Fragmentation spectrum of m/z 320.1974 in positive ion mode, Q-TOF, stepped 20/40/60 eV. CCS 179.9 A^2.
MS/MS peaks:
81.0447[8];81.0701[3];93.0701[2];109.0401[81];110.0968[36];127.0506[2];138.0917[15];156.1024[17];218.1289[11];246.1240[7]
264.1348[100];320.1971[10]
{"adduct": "[M+H]+", "precursor_ion": "C17H26N3O3+", "fragments": "264.1348 C13H18N3O3+, 156.1024 C8H14NO2+, 138.0917 C8H12NO+, 110.0968 C7H12N+, 109.0401 C5H5N2O+", "formula": "C17H25N3O3", "name": "tert-butyl (3aS,6aR)-2-(2-methyl-1H-imidazole-4-carbonyl)-octahydrocyclopenta[c]pyrrole-3a-carboxylate", "smiles": "C1CCC2(C(=O)OC(C)(C)C)CN(C(=O)c3c[nH]c(C)n3)CC12"}
